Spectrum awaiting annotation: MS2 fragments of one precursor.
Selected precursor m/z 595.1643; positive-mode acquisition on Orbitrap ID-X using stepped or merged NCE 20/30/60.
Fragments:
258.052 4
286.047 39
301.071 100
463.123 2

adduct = [M+H]+
formula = C27H30O15
name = 3'-Methoxyapiin
smiles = COc1cc(-c2cc(=O)c3c(O)cc(OC4OC(CO)C(O)C(O)C4OC4OCC(O)(CO)C4O)cc3o2)ccc1O
